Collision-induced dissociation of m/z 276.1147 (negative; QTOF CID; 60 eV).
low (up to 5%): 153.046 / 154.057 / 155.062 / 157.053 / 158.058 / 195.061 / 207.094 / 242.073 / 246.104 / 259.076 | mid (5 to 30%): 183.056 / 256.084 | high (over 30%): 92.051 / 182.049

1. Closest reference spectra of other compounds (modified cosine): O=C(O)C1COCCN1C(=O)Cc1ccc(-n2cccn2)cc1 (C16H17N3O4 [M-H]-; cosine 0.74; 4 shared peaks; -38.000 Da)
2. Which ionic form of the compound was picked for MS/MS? [M-H]-
3. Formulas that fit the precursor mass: C9H17ClFN7 (+0.6 ppm), C17H15N3O (+1.7 ppm), C6H18ClF2N7O (-3.5 ppm), C15H20NO2P (-4.3 ppm); 18 CHNOPSFCl formulas within 10 ppm
4. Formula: C17H15N3O
5. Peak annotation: 242.073 C16H8N3-; 92.051 C6H6N-
6. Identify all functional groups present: amide, benzene ring, pyridine
7. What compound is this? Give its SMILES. Cc1ccc(C(=O)Nc2ccc(C)c3ncccc23)cn1
